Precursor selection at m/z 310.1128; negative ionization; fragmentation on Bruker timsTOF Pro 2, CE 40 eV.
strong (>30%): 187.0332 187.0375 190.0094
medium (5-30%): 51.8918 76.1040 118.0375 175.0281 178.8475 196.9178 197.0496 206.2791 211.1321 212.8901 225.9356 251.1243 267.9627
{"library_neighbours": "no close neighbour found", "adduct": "[M-H]-", "candidate_formulas": "C14H19FN3O2P (+0.6 ppm), C13H15F2N5O2 (+2.2 ppm), C8H18FN7O3S (+8.0 ppm); 33 CHNOPSFCl formulas within 10 ppm", "formula": "C13H15F2N5O2", "groups": "amide; pyridine", "smiles": "N(Cc1nnc(C(C)C)[nH]1)C(=O)c1ccnc(OC(F)F)c1"}
